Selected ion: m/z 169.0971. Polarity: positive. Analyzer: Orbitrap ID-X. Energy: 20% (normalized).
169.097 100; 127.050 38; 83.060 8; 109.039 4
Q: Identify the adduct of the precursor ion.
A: [M+H]+
Q: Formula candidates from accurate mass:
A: C8H12N2O2 (-0.3 ppm)
Q: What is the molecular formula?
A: C8H12N2O2
Q: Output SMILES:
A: CC(C)c1nn(C)cc1C(=O)O
